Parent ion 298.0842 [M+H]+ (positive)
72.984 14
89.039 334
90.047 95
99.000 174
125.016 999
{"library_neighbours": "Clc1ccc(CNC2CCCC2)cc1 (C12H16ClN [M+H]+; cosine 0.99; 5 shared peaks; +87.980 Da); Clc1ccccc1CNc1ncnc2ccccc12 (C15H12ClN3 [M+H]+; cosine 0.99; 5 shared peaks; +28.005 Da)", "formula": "C14H16ClNO4", "fragments": "125.016 C7H6Cl+; 90.047 C7H6+; 89.039 C7H5+", "groups": "carboxylic acid, amide, benzene ring, aryl chloride", "smiles": "C(=O)(O)CN(C(=O)COCc1ccccc1Cl)C1CC1", "name": "2-{2-[(2-chlorophenyl)methoxy]-N-cyclopropylacetamido}acetic acid", "instrument": "Bruker timsTOF Pro 2", "collision_energy": "60 eV", "ccs": "163.0"}
